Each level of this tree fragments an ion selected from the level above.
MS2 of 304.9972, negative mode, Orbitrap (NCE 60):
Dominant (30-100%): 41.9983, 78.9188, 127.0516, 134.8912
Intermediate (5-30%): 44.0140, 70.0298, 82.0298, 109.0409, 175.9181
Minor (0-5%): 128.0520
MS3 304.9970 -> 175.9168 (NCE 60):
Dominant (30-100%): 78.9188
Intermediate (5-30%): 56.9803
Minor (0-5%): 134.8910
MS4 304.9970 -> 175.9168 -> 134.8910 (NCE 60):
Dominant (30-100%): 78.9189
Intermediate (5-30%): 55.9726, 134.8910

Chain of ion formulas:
C10H14BrN2O2S- -(C6H11NO2)-> C4H3BrNS- -(C2H3N)-> C2BrS-
1. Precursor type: [M-H]-
2. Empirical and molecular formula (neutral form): C10H15BrN2O2S
3. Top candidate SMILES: Cc1nsc(Br)c1C(=O)NC(C)CC(C)O
